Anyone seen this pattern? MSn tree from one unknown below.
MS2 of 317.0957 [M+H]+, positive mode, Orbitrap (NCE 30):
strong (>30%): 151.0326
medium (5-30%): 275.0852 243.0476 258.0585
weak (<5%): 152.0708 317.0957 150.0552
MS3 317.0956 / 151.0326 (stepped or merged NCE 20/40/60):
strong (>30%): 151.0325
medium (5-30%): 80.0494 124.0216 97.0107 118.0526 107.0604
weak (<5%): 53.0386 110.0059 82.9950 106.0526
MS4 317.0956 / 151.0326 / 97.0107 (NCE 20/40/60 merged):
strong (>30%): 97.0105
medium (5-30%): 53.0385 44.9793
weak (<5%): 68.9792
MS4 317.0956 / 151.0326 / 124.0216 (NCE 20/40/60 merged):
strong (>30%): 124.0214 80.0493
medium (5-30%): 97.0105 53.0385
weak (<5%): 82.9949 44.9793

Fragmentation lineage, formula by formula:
C16H17N2O3S+, minus C9H10O3 gives C7H7N2S+, minus C2H2N2 gives C5H5S+
C16H17N2O3S+, minus C9H10O3 gives C7H7N2S+, minus CHN gives C6H6NS+
Formula	C16H16N2O3S
Smiles	COc1ccc(C2CC(c3ccsc3)=NN2C(C)=O)cc1O
